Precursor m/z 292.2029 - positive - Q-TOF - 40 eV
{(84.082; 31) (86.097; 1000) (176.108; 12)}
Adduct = [M+H]+
Formula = C16H25N3O2
Smiles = CCN(CC)CC(=O)NCCc1cccc(C(=O)NC)c1
